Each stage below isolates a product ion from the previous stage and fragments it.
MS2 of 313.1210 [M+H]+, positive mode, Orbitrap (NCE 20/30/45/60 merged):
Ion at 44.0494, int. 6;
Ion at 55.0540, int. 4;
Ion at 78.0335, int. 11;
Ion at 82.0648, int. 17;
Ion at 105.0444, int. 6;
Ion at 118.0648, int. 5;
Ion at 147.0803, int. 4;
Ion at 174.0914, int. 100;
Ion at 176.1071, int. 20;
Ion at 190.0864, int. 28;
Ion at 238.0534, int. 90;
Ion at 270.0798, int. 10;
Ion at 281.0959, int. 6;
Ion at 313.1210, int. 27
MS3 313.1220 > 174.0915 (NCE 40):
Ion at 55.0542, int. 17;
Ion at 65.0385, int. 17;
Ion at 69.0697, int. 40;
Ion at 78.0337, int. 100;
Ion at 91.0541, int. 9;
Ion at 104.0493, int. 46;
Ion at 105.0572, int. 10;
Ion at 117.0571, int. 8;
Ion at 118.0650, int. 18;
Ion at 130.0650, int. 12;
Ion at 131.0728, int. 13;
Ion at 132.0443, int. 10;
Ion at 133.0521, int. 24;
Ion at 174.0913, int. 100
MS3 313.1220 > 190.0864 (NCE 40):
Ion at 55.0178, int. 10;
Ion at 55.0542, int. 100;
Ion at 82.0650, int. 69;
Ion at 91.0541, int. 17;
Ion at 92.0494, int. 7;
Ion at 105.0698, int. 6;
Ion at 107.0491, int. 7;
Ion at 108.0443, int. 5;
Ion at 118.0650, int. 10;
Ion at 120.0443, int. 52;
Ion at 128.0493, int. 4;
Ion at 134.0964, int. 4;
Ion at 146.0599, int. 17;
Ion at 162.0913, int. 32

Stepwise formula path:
C14H21N2O4S+ -(C3H9NO3S)-> C11H12NO+
1. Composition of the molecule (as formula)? C14H20N2O4S
2. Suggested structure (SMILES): COCCNS(=O)(=O)c1ccc(N2CCCCC2=O)cc1
